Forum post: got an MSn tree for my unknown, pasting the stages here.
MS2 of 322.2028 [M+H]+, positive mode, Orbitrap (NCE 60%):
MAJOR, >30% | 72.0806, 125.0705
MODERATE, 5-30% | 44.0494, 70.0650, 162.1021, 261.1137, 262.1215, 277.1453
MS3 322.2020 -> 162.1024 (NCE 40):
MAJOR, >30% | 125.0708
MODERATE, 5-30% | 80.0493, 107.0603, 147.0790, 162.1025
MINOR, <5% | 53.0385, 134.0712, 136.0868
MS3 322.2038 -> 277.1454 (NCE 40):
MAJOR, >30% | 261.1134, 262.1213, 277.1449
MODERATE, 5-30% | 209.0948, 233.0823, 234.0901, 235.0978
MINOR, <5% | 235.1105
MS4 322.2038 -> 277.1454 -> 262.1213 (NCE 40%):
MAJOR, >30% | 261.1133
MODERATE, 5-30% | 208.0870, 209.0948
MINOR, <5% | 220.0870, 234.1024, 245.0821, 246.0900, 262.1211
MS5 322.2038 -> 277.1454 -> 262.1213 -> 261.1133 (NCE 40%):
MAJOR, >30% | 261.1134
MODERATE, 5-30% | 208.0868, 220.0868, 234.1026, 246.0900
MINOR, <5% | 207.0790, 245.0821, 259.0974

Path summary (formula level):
C19H24N5+ -(C2H7N)-> C17H17N4+ -(CH3)-> C16H14N4+ -(H)-> C16H13N4+
{"formula": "C19H23N5", "smiles": "c1ccc2nc3c(C#N)c(C(C)C)cc(NCCN(C)C)n3c2c1"}
